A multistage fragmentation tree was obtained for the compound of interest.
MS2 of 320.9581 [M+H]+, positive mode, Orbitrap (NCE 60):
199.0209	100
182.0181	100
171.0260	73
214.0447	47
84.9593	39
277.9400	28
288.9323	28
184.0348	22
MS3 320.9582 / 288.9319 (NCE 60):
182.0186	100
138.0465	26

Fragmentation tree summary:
C14H10BrO2S+, minus CH4O gives C13H6BrOS+
Molecular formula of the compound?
C14H9BrO2S
Candidate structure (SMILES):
COc1cc2ccccc2c(=O)c2cc(Br)sc12
